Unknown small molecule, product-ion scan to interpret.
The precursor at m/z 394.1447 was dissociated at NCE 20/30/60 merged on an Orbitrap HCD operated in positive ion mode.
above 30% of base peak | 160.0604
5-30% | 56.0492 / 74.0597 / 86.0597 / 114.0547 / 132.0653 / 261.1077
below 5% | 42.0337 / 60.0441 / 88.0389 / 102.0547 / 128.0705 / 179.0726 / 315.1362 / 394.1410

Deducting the [M+H]+ adduct from the precursor gives 394.1447 - 1.0073 = 393.1374 Da.
Considering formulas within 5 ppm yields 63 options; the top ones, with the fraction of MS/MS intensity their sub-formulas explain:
C15H21F6NO4 -0.1 ppm, 98%
C13H18F3N7O4 +0.5 ppm, 100%
C23H20FNO4 -0.5 ppm, 100%
C14H22F2N5O4P -0.8 ppm, 100%
C14H23N3O10 -2.3 ppm, 98%
Parsimony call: C14H23N3O10 (-2.3 ppm, RDBE 5) beats C13H18F3N7O4, which covers the fragments equally but needs more heteroatom kinds.
Top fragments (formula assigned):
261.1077 C10H17N2O6+, loss of C4H7NO4
160.0604 C6H10NO4+, loss of C8H14N2O6
132.0653 C5H10NO3+, loss of C9H14N2O7
86.0597 C4H8NO+, loss of C10H16N2O9
74.0597 C3H8NO+, loss of C11H16N2O9
Which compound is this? Pentetic acid, C14H23N3O10, SMILES O=C(O)CN(CCN(CC(=O)O)CC(=O)O)CCN(CC(=O)O)CC(=O)O.
Any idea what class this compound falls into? Pentacarboxylic acids and derivatives
